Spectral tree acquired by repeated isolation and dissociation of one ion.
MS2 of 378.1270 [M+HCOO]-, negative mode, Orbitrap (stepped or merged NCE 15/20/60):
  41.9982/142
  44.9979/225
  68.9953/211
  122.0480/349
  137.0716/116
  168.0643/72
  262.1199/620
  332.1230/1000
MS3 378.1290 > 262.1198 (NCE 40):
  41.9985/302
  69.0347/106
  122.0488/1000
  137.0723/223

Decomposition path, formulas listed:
C15H19F3N3O5- -(C2H3F3O2)-> C13H16N3O3-
Q: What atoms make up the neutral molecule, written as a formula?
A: C14H18F3N3O3
Q: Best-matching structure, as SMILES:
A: COc1ncc(C)cc1NC(=O)N1CCC(O)(C(F)(F)F)CC1
